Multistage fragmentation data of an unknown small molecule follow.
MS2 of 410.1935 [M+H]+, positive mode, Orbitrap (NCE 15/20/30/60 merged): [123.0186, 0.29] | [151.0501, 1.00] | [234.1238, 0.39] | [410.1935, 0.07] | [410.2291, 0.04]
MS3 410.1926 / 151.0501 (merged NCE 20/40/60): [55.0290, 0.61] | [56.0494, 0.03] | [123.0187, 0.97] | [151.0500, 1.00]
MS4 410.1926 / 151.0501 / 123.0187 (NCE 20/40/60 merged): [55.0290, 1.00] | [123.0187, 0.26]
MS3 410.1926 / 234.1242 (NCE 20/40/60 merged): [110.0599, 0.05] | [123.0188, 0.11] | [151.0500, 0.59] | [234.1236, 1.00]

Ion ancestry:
C20H24N7O3+, minus C13H17N5O gives C7H7N2O2+, minus C2H4 gives C5H3N2O2+
C20H24N7O3+, minus C8H8N4O gives C12H16N3O2+
Formula	C20H23N7O3
Smiles	Cn1cc(-c2cnc(OC3CCN(C(=O)c4cnn5c4OCCC5)CC3)nc2)cn1
